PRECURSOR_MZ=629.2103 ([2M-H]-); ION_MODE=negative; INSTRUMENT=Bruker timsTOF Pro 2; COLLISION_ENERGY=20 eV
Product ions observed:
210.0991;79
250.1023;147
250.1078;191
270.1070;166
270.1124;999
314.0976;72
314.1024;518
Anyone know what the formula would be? C15H16F3NO3. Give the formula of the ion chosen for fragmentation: C30H31F6N2O6-. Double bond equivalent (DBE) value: 7.
